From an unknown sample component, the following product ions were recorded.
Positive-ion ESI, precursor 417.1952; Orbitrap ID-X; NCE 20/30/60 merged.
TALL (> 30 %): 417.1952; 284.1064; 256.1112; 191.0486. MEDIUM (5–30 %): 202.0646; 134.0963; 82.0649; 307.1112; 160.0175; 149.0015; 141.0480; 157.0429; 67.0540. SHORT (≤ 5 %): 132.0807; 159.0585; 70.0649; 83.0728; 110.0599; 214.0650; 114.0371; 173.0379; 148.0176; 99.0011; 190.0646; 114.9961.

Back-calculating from [M+H]+, 417.1952 - 1.0073 yields a neutral mass of 416.1879 Da.
With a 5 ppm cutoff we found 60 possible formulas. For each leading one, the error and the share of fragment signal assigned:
C21H28N4O3S -0.7 ppm, 99%
C19H22F2N8O -1.3 ppm, 88%
C21H25F5N2O -1.9 ppm, 91%
The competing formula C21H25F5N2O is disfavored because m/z 157.0429, explained by C21H28N4O3S as C6H9N2OS+, is not a subformula ion of it.
Looks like C21H28N4O3S is the answer: fragments fit, -0.7 ppm, RDBE 10.
My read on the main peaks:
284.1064 C12H18N3O3S+, loss of C9H11N
256.1112 C11H18N3O2S+, loss of C10H11NO
202.0646 C7H12N3O2S+, loss of C14H17NO
191.0486 C6H11N2O3S+, loss of C15H18N2
134.0963 C9H12N+, loss of C12H17N3O3S
These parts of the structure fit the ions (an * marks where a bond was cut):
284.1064 *C(=O)C1CCN(S(=O)(=O)c2cn(C(C)C)cn2)CC1
256.1112 *C1CCN(S(=O)(=O)c2cn(C(C)C)cn2)CC1
134.0963 *N1CCc2ccccc2C1
The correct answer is 2-(1-{[1-(PROPAN-2-YL)-1H-IMIDAZOL-4-YL]SULFONYL}PIPERIDINE-4-CARBONYL)-1,2,3,4-TETRAHYDROISOQUINOLINE, C21H28N4O3S, SMILES CC(C)n1cnc(S(=O)(=O)N2CCC(C(=O)N3CCc4ccccc4C3)CC2)c1.
